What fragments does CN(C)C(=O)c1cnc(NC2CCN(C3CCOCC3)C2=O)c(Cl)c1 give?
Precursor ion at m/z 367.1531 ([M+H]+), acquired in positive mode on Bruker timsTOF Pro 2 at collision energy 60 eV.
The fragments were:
70.066/51
72.046/10
111.996/16
114.092/9
118.053/6
126.011/7
153.022/21
154.006/12
155.002/7
156.023/13
157.017/6
165.022/12
166.029/6
167.038/10
181.017/69
183.033/76
195.032/49
226.075/100
238.074/34
250.075/7
